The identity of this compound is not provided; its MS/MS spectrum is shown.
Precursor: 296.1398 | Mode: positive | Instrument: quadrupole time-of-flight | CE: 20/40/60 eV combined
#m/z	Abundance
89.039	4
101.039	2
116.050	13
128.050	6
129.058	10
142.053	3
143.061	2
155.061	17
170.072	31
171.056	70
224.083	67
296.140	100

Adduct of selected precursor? [M+H]+. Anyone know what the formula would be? C17H17N3O2. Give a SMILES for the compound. CCOC1CC(c2nc(-c3ccc4ncccc4c3)no2)C1.
